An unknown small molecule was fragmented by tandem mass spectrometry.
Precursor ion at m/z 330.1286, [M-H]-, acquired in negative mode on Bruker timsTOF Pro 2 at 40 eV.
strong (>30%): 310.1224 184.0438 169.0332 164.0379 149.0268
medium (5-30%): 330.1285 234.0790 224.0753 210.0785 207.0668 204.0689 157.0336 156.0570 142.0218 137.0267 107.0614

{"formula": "C15H15F2N7", "smiles": "FC(F)c1nnc2ccc(NC3CCN(c4ccccn4)C3)nn12"}
